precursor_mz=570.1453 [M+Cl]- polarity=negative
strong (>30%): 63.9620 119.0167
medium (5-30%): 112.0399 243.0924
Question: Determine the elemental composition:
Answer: C23H29F4N3O5S
Question: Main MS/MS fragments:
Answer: 119.0167 C4H7O2S-, 112.0399 C5H6NO2-, 63.9620 O2S-
Question: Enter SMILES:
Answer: C(C(NC(c1ccc(F)cc1)C(F)(F)F)C(=O)NC(CC)C(=O)C(=O)NC1CC1)S(=O)(=O)CC1CC1
Question: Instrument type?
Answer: Orbitrap ID-X
Question: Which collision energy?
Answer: NCE 60%
